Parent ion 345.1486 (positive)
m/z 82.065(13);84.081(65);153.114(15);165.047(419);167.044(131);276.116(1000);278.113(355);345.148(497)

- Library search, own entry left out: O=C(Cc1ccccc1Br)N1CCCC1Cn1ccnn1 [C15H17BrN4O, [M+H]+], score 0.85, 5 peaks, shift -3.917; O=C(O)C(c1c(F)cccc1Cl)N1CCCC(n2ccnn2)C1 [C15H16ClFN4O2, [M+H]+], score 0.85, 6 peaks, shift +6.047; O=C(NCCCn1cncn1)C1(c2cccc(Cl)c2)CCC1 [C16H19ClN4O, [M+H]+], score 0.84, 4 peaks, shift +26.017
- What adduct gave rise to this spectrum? [M+H]+
- Computed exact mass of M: 344.1404
- Neutral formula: C18H21ClN4O
- Formula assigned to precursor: C18H22ClN4O+
- Fragment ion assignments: 276.116 C16H19ClNO+; 165.047 C10H10Cl+; 84.081 C5H10N+
- Substructure-indicative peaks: 84.081 = tetrahydropyridinium (piperidine type)
- Detected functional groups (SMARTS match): amide; benzene ring; piperidine; aryl chloride
- In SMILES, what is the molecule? O=C(N1CCCC(n2cncn2)C1)C1(c2ccc(Cl)cc2)CCC1
- Instrument: Bruker timsTOF Pro 2
- Collision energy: 20 eV
- CCS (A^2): 176.2
